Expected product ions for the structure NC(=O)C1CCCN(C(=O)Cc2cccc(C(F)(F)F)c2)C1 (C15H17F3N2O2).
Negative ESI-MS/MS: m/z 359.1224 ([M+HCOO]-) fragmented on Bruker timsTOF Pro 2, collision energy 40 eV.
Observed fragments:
185.0221 100 C9H4F3O-
127.0872 72 C6H11N2O-
159.0427 13 C8H6F3-
